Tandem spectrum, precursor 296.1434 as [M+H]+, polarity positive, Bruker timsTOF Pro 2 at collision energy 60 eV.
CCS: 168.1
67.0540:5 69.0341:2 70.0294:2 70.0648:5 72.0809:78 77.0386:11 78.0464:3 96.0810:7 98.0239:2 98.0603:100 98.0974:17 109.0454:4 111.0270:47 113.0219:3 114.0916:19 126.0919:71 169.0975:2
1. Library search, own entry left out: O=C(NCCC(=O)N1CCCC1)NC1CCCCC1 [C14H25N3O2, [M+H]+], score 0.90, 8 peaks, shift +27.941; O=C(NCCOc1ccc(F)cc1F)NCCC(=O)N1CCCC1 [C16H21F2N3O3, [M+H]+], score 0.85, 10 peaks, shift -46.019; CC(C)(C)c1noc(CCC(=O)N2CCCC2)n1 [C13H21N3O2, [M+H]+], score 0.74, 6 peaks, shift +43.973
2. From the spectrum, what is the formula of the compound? C14H21N3O2S
3. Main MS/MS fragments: 126.0919 C7H12NO+; 114.0916 C6H12NO+; 111.0270 C6H7S+; 98.0603 C5H8NO+; 72.0809 C4H10N+
4. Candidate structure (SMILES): O=C(NCCC(=O)N1CCCC1)NCCc1cccs1
